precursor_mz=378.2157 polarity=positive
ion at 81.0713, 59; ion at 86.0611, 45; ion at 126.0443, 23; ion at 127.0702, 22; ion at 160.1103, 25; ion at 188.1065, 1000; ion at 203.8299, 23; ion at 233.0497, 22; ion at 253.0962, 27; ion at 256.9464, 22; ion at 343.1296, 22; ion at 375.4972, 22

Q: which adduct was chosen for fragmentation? [M+Na]+
Monoisotopic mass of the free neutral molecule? 355.2260
Proposed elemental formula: C21H29N3O2
Which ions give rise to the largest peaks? 188.1065 C12H14NO+; 86.0611 C4H8NO+; 81.0713 C6H9+
Translate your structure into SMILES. c1ccccc1C(CN1CCCC1=O)NC(=O)N1CCC2(CCC2)CC1
So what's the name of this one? N-[2-(2-oxopyrrolidin-1-yl)-1-phenylethyl]-7-azaspiro[3.5]nonane-7-carboxamide
Which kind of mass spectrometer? Bruker timsTOF Pro 2
Energy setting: 60 eV
CCS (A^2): 200.7
